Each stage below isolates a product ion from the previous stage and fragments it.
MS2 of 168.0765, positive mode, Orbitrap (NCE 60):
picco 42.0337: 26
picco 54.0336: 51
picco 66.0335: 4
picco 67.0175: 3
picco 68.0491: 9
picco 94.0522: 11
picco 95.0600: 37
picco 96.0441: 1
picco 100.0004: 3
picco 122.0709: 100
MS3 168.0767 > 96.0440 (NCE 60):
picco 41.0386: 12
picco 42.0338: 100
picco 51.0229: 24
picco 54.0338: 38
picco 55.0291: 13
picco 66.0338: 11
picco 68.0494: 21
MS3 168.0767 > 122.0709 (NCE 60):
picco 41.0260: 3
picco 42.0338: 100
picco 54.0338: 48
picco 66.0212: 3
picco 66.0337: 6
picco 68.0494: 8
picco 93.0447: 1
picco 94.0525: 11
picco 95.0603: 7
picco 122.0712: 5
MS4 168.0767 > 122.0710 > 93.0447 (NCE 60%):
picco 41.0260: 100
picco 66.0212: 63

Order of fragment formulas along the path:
C7H10N3O2+ -(CH2O2)-> C6H8N3+ -(CH3N)-> C5H5N2+
Adduct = [M+H]+
Formula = C7H9N3O2
Smiles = Cc1cc(NCC(=O)O)ncn1
